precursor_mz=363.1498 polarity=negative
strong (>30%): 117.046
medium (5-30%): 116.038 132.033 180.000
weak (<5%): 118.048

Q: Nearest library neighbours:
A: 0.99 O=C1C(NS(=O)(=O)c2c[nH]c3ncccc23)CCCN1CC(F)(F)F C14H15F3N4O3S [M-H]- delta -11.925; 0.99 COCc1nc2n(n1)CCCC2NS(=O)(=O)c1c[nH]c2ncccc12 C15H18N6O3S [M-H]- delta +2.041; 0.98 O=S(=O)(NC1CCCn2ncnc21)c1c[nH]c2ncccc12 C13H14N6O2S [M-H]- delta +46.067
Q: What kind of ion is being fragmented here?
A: [M-H]-
Q: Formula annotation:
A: C17H24N4O3S
Q: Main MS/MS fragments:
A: 180.000 C7H4N2O2S-; 117.046 C7H5N2-; 116.038 C7H4N2-
Q: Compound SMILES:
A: CCCC1CCCN(C(=O)CNS(=O)(=O)c2c[nH]c3ncccc23)C1
Q: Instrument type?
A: Bruker timsTOF Pro 2
Q: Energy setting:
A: 40 eV
Q: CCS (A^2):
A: 188.5
